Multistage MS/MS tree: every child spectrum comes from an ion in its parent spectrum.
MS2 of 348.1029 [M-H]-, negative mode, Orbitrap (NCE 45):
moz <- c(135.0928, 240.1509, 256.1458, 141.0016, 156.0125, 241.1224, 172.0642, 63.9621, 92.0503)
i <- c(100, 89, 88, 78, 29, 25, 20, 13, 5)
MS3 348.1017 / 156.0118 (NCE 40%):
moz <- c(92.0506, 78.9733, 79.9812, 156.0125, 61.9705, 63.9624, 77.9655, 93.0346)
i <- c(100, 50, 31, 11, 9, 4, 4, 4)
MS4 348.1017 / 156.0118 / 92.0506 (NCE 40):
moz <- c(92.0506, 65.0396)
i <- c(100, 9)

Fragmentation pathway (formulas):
C16H18N3O4S-, minus C10H12N2O2 gives C6H6NO2S-, minus O2S gives C6H6N-
{"formula": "C16H19N3O4S", "smiles": "Cc1[nH]c(C2CCN(S(=O)(=O)c3ccccc3)CC2)nc1C(=O)O"}
